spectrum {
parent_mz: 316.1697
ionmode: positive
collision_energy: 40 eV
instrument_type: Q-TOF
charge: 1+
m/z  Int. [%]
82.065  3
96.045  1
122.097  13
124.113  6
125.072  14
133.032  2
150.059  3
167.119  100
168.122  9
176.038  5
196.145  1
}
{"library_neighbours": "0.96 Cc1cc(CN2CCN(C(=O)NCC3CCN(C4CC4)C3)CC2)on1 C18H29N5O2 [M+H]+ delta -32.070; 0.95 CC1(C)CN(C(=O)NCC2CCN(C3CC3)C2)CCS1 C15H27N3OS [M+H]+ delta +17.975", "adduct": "[M+H]+", "neutral_mass": "315.1617", "candidate_formulas": "C22H21NO (+0.3 ppm), C14H25N3O3S (+2.4 ppm), C8H26N7O2PS (+5.7 ppm), C16H23F2NO3 (-6.9 ppm), C9H23F2N7OS (-9.1 ppm); 29 CHNOPSFCl formulas within 10 ppm", "formula": "C14H25N3O3S", "smiles": "CS(=O)(=O)C1CCN(C(=O)NCC2CCN(C3CC3)C2)C1"}
